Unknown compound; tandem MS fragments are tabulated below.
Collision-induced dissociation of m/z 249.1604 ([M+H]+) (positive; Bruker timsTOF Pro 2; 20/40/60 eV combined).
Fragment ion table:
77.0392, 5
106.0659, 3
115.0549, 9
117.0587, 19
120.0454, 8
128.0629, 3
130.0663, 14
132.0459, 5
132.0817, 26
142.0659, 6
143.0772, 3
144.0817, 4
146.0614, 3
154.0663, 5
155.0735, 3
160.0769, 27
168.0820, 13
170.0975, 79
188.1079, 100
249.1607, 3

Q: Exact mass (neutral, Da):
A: 248.1525
Q: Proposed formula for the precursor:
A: C14H21N2O2+
Q: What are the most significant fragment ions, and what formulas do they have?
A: 188.1079 C12H14NO+; 170.0975 C12H12N+; 168.0820 C12H10N+; 160.0769 C10H10NO+; 132.0817 C9H10N+; 130.0663 C9H8N+; 117.0587 C8H7N+; 115.0549 C9H7+
Q: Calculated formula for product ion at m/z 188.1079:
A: C12H14NO+
Q: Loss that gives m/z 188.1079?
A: C2H7NO
Q: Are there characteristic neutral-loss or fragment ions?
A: 77.0392 = phenyl
Q: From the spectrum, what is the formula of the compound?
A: C14H20N2O2
Q: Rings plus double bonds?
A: 6
Q: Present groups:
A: amide, alcohol, aniline nitrogen, benzene ring
Q: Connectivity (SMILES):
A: c1cccc(C(=O)NCCO)c1NCC1CCC1
